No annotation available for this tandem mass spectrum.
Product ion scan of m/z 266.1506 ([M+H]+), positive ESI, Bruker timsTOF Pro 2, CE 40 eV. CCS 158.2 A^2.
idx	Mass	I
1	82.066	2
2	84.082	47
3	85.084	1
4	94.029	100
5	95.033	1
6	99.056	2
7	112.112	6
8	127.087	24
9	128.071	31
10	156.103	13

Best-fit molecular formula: C13H19N3O3. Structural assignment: [nH]1cccc1C(=O)NC1CCN(C(=O)OCC)CC1.
